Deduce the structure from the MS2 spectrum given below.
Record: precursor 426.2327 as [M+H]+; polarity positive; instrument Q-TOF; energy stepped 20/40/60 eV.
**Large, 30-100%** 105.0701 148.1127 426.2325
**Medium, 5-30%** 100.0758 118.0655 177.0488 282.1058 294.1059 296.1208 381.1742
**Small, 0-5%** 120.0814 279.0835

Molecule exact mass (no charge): 425.2249. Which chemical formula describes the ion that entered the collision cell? C23H32N5OS+. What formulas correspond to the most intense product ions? 294.1059 C17H16N3S+, 177.0488 C9H9N2S+, 148.1127 C10H14N+, 118.0655 C8H8N+, 105.0701 C8H9+. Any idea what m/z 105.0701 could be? C8H9+. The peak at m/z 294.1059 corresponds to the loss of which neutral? C6H16N2O. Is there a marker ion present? 100.0758 = methylene-morpholinium. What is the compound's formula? C23H31N5OS. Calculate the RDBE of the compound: 11. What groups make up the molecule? tertiary amine, aniline nitrogen, benzene ring, morpholine, thiophene, pyrimidine. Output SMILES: Cc1sc2nc(CN3CCOCC3)nc(NCc3ccccc3CN(C)C)c2c1C.
